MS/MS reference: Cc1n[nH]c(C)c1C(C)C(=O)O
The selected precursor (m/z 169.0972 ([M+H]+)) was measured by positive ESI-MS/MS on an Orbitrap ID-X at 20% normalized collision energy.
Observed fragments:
97.076   11 [C5H9N2+]
123.091   60 [C7H11N2+]
125.107   4 [C7H13N2+]
127.050   3
151.087   5 [C8H11N2O+]
169.097   100 [C8H13N2O2+]
